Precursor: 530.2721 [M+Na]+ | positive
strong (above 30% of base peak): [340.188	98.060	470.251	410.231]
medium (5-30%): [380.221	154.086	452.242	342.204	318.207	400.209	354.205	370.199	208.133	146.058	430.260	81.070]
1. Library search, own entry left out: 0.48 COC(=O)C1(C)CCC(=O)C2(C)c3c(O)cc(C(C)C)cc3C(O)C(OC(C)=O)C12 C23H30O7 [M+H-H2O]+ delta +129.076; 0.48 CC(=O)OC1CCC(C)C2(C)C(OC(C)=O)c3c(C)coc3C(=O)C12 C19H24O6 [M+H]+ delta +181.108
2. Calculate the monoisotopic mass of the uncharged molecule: 507.2832
3. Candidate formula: C27H41NO8
4. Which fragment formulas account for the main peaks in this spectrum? 470.251 C25H37NNaO6+, 452.242 C25H35NNaO5+, 410.231 C23H33NNaO4+, 380.221 C22H31NNaO3+, 342.204 C19H29NNaO3+, 340.188 C19H27NNaO3+, 154.086 C8H12NO2+, 98.060 C5H8NO+
5. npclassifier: Fatty acids > Fatty amides > N-acyl amines
6. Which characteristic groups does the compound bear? ester; amide; alcohol; epoxide
7. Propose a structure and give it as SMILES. CC(C=CC(=O)NC1CC(C)C(CC=C(C)C=CC2OC(C)(O)CC3(CO3)C2O)OC1C)OC(C)=O
8. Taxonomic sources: Burkholderia thailandensis
9. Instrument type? Orbitrap ID-X
10. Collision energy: 45% (normalized)
